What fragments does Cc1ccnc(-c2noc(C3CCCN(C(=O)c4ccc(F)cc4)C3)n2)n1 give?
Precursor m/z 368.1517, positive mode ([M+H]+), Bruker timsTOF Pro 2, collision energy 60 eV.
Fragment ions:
123.0246:963[C7H4FO+] 95.0295:999[C6H4F+] 75.0229:115[C6H3+] 74.0150:59
CCS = 181.9
